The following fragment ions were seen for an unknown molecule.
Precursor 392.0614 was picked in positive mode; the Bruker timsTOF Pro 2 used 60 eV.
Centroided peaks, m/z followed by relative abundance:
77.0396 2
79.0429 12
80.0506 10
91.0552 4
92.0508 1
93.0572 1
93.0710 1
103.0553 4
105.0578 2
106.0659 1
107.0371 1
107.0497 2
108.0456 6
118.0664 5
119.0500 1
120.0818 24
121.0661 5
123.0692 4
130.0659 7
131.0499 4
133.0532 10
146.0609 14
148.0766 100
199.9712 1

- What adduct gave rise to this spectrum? [M+H]+
- Which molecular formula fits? C17H18BrN3O3
- Any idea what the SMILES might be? O=C(Nc1ccc(OC)cc1Br)NC1CCOC1c1ccncc1
